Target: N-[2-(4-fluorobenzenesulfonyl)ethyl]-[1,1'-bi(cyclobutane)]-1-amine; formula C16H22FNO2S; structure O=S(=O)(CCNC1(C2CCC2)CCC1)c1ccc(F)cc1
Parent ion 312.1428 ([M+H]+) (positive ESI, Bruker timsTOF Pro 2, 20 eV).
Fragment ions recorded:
[312.143,6.3] (C16H23FNO2S+)
[206.047,6.3]
[204.050,100.0] (C8H11FNO2S+)
[187.023,4.1] (C8H8FO2S+)
[158.992,4.8] (C6H4FO2S+)
[109.102,31.4] (C8H13+)
[81.070,3.3] (C6H9+)
[67.054,14.5] (C5H7+)
CCS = 172.3
